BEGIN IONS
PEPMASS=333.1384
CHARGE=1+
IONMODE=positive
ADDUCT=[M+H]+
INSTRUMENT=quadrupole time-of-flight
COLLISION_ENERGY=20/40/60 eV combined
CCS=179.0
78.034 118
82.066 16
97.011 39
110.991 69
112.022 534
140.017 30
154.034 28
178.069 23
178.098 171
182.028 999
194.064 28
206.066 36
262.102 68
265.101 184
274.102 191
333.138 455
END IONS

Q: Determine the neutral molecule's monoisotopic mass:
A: 332.1307
Q: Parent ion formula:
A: C16H21N4O2S+
Q: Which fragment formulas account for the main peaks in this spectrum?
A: 274.102 C14H16N3OS+; 182.028 C8H8NO2S+; 112.022 C5H6NS+
Q: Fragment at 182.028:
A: C8H8NO2S+
Q: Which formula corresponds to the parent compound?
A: C16H20N4O2S
Q: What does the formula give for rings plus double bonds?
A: 9
Q: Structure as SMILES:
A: CC(=O)NCc1ccc(C(=O)N2CCCC(n3cccn3)C2)s1
Q: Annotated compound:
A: N-({5-[3-(1H-pyrazol-1-yl)piperidine-1-carbonyl]thiophen-2-yl}methyl)acetamide
